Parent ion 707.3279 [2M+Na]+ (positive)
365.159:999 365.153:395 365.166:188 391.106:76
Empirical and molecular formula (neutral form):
C18H22N4O3
Main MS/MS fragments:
365.159 C18H22N4NaO3+
Instrument:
Bruker timsTOF Pro 2
Collision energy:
20 eV
CCS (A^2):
264.2
